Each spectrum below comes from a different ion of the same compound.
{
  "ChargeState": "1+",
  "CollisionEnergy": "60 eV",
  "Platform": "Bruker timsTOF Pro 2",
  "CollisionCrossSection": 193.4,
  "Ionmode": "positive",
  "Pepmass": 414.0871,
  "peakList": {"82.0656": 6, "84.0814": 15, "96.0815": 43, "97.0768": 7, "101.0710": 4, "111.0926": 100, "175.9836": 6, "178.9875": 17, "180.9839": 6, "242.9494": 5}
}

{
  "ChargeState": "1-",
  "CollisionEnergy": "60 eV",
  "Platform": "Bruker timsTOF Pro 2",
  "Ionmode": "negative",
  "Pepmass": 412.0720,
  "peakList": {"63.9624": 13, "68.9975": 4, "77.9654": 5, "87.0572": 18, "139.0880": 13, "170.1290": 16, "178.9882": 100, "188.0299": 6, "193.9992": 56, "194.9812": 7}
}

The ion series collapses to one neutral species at 413.0798 from 414.0871 as [M+H]+, 413.0793 from 412.0720 as [M-H]-.
FORMULA: C15H19ClF3N3O3S
FRAGMENTS: from the [M+H]+ precursor, 178.9875 C7H3ClF3+; 111.0926 C6H11N2+; 97.0768 C5H9N2+; 96.0815 C6H10N+; 84.0814 C5H10N+
SMILES: CNC(=O)CN1CCC(NS(=O)(=O)c2ccc(Cl)cc2C(F)(F)F)CC1
